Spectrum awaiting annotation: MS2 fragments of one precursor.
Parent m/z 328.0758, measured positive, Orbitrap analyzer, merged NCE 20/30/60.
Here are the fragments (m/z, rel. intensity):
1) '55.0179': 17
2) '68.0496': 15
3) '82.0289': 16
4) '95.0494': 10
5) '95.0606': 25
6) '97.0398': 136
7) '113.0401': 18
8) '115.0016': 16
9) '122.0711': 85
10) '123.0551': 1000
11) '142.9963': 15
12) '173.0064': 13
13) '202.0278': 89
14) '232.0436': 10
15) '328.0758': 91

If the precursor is [M+H]+, then M = 328.0758 - 1.0073 = 327.0685 Da.
Formula: C13H14FN3O4S, -1.2 ppm, RDBE 8 (one of 39 candidates at 5 ppm).
How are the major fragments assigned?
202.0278 C6H8N3O3S+, loss of C7H7FO
123.0551 C6H7N2O+, loss of C7H8FNO3S
122.0711 C6H8N3+, loss of C7H7FO4S
97.0398 C4H5N2O+, loss of C9H10FNO3S
Interpreted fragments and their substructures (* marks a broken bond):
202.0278 *S(=O)(=O)NCCn1ncccc1=O
123.0551 *CCn1ncccc1=O
97.0398 *n1ncccc1=O
Result: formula C13H14FN3O4S, SMILES COc1ccc(F)cc1S(=O)(=O)NCCn1ncccc1=O
